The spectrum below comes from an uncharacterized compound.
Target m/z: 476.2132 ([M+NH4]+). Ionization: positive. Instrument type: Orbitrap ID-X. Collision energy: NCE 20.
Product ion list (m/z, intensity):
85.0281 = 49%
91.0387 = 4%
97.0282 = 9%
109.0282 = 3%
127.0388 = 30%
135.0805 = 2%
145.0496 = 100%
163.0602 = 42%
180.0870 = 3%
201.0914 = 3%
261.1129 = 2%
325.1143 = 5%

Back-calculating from [M+NH4]+, 476.2132 - 18.0338 yields a neutral mass of 458.1794 Da.
The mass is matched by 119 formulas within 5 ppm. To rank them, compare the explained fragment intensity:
C17H27ClN8O5 +0.2 ppm, 100%
C16H27N8O6P +0.6 ppm, 100%
C22H26N4O7 -1.7 ppm, 100%
C21H30O11 +1.2 ppm, 98%
Rather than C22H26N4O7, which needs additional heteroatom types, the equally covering C21H30O11 is selected (+1.2 ppm, RDBE 7).
Peak-by-peak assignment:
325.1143 C12H21O10+, loss of C9H13NO
163.0602 C6H11O5+, loss of C15H23NO6
145.0496 C6H9O4+, loss of C15H25NO7
127.0388 C6H7O3+, loss of C15H27NO8
97.0282 C5H5O2+, loss of C16H29NO9
91.0387 C3H7O3+, loss of C18H27NO8
85.0281 C4H5O2+, loss of C17H29NO9
Putative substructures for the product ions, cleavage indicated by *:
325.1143 *C1OC(COC2OC(CO)C(O)C(O)C2O)C(O)C(O)C1O
163.0602 *C1OC(CO)C(O)C(O)C1O
Top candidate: 2-(hydroxymethyl)-6-[[3,4,5-trihydroxy-6-(4-prop-2-enylphenoxy)oxan-2-yl]methoxy]oxane-3,4,5-triol, C21H30O11, SMILES C=CCc1ccc(OC2OC(COC3OC(CO)C(O)C(O)C3O)C(O)C(O)C2O)cc1
Assigned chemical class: Organooxygen compounds / Carbohydrates and carbohydrate conjugates
